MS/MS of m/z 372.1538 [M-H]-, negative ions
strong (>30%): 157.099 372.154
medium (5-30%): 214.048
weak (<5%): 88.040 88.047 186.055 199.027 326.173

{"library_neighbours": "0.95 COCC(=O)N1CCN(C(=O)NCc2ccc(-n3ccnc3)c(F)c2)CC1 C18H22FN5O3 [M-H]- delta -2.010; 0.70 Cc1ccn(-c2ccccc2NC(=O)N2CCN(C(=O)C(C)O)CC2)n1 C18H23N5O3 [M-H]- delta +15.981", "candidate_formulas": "C23H23N3S (-0.5 ppm), C17H22F3N3O3 (-0.7 ppm), C17H25F2N3O2S (-6.6 ppm); 76 CHNOPSFCl formulas within 10 ppm", "formula": "C17H22F3N3O3", "smiles": "COCC(=O)N1CCN(C(=O)NCc2ccc(C(F)(F)F)cc2C)CC1", "instrument": "Bruker timsTOF Pro 2", "collision_energy": "20 eV", "ccs": "191.4"}
